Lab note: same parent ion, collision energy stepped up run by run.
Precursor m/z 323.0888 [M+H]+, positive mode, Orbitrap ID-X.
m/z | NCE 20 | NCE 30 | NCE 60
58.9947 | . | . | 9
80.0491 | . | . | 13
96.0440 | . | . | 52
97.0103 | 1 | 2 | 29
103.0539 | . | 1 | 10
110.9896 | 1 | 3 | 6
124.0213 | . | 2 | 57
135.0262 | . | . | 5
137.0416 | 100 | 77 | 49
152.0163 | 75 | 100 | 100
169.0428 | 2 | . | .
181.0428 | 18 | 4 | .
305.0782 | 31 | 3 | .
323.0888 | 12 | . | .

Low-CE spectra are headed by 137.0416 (C8H9S+); high-CE spectra are headed by 152.0163 (C7H6NOS+).
MolecularFormula: C15H18N2O2S2
Propose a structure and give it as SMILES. CSc1ncccc1C(=O)NCC(C)(O)Cc1ccsc1
